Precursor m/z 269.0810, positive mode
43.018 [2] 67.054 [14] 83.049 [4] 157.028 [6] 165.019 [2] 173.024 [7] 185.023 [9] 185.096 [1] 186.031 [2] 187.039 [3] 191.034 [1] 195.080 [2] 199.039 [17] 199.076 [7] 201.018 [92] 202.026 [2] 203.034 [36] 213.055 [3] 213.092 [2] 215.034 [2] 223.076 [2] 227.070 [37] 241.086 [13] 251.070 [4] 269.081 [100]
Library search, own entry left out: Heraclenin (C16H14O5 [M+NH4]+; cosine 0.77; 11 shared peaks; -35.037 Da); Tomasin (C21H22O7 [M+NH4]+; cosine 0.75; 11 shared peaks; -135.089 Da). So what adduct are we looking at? [M+H-2H2O]+. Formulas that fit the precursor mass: C8H18ClFN4O5 (-0.4 ppm), C16H16O6 (+0.5 ppm), C14H18F2O3S (+1.3 ppm), C11H23Cl2FN2S (+1.8 ppm), C9H13F5N4O2 (-3.3 ppm); 30 CHNOPSFCl formulas within 5 ppm. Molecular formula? C16H16O6. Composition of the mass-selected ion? C16H13O4+. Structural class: Coumarins and derivatives / Furanocoumarins. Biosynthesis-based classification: Shikimates and Phenylpropanoids > Coumarins. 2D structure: CC(C)(O)C(O)COc1c2occc2cc2ccc(=O)oc12. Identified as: Heraclenol. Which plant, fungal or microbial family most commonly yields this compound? Rutaceae. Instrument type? Orbitrap ID-X. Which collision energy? 20% (normalized).
